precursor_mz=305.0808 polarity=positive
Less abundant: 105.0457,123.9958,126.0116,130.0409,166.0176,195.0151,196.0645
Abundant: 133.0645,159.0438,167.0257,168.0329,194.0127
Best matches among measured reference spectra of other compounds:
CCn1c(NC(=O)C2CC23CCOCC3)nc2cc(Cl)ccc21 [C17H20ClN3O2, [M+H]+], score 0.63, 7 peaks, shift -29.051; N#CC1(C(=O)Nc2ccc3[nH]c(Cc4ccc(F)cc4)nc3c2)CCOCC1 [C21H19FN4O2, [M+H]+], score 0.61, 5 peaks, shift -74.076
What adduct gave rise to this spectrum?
[M+H]+
Possible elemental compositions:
C14H13ClN4O2 (+2.7 ppm), C9H13FN6O3S (-6.1 ppm), C13H17ClO6 (+7.1 ppm), C11H23Cl2O3P (-8.8 ppm), C7H18ClFN6S2 (+9.3 ppm); 68 CHNOPSFCl formulas within 10 ppm
What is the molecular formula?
C14H13ClN4O2
Looking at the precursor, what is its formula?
C14H14ClN4O2+
Substructure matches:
amide, benzene ring, imidazole, aryl chloride
Annotation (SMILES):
c1(NC(=O)Cc2ccon2)nc2cc(Cl)ccc2n1CC
Instrument:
Bruker timsTOF Pro 2
CE:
60 eV
Collision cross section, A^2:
165.5
